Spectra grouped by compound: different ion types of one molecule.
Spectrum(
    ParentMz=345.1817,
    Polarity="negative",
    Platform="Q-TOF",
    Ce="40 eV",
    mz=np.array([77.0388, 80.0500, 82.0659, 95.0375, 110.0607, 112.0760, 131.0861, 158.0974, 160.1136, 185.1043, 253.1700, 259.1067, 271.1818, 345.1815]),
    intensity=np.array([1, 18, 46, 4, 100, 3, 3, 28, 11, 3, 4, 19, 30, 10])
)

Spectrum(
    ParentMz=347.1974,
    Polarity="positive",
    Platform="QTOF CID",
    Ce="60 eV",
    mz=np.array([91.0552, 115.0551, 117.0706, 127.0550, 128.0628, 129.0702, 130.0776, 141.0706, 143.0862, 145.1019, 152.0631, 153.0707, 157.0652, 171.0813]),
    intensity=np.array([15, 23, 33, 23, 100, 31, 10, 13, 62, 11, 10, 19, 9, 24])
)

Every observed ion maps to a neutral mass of 346.1890 from 345.1817 as [M-H]-, 346.1901 from 347.1974 as [M+H]+.
1. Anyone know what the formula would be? C19H26N2O4
2. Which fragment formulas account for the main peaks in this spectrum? from the [M-H]- precursor, 271.1818 C17H23N2O-, 259.1067 C14H15N2O3-, 158.0974 C11H12N-, 110.0607 C6H8NO-, 82.0659 C5H8N-
3. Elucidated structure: CCC1(CNC(=O)N2CCC(c3ccccc3C(=O)O)CC2)COC1
